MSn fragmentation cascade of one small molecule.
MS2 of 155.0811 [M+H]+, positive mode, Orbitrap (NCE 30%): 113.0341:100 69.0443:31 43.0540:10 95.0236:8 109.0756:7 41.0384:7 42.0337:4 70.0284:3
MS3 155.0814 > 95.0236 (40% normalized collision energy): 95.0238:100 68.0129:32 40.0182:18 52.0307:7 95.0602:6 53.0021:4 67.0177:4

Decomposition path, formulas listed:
C7H11N2O2+ -(C3H8O)-> C4H3N2O+
Anyone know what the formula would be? C7H10N2O2. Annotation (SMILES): CC(C)n1cc(C(=O)O)cn1. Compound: 1-Isopropyl-1H-pyrazole-4-carboxylic acid.
